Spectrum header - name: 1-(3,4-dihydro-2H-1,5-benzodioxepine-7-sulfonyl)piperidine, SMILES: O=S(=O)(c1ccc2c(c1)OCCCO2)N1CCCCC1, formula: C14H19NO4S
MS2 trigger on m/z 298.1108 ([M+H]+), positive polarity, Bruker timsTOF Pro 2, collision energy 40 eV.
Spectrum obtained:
mass	Relative intensity	Annotation
77.0392	0.07	C6H5+
84.0814	0.17	C5H10N+
91.0546	0.11	C7H7+
93.0339	0.07	C6H5O+
93.0703	0.06	C7H9+
103.0549	0.05	C8H7+
107.0133	0.88	C6H3O2+
121.0292	0.09	C7H5O2+
149.0610	1.00	C9H9O2+
165.0557	0.09
167.0713	0.05
177.0668	0.14
